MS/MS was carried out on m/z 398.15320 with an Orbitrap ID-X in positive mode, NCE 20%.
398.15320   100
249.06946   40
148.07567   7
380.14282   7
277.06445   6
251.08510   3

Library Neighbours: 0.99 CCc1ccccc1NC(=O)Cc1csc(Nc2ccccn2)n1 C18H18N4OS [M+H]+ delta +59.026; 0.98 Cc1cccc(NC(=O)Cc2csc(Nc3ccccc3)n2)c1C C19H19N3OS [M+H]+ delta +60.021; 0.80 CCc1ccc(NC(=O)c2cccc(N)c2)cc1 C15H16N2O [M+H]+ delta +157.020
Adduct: [M+H]+
Candidate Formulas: C21H23N3O3S (-0.2 ppm), C15H22F3N3O6 (-0.4 ppm), C24H19F4N (+1.4 ppm), C11H24N7O7P (-3.9 ppm); 63 CHNOPSFCl formulas within 5 ppm
Formula: C21H23N3O3S
Fragments: 380.14282 C21H22N3O2S+, 277.06445 C13H13N2O3S+, 249.06946 C12H13N2O2S+, 148.07567 C9H10NO+
Smiles: COc1ccc(OC)c(Nc2nc(CC(=O)Nc3cccc(C)c3C)cs2)c1
